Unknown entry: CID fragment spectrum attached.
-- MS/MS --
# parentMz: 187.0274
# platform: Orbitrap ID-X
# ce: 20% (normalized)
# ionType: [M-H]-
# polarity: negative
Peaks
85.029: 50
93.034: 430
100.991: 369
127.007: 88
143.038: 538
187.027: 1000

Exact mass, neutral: 188.0353. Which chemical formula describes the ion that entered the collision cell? C7H8ClN2O2-. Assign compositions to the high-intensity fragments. 143.038 C6H8ClN2-; 127.007 C5H4ClN2-; 100.991 C3H2ClN2-; 85.029 C4H5O2-. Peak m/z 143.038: C6H8ClN2-. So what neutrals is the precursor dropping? CO2 (carbon dioxide) to 143.038. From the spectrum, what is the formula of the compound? C7H9ClN2O2. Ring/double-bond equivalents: 4. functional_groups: carboxylic acid, pyrazole, aryl chloride. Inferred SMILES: CC(C)(C(=O)O)n1cc(Cl)cn1.
